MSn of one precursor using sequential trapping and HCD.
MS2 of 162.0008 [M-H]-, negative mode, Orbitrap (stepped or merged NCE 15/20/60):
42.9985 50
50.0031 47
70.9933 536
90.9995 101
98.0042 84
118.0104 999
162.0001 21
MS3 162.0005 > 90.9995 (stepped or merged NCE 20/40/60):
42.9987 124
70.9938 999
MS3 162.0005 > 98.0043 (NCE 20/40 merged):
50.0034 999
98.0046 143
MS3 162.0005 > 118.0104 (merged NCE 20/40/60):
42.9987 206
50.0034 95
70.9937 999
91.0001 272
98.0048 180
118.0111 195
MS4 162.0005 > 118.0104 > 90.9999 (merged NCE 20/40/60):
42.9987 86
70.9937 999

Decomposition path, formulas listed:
C5H2F2NO3- -(CHFO2)-> C4HFNO-
C5H2F2NO3- -(CO2)-> C4H2F2NO- -(CHN)-> C3HF2O-
Q: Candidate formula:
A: C5H3F2NO3
Q: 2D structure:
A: C(F)(F)c1ncoc1C(=O)O
